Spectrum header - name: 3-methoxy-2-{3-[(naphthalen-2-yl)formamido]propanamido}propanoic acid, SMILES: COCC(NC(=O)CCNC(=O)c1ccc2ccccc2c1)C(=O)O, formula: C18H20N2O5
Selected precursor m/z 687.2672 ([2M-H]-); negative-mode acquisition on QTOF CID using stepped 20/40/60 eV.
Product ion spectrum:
96.0458  4 C5H6NO-
170.0605  25 C11H8NO-
267.1148  23 C16H15N2O2-
343.1308  100 C18H19N2O5-
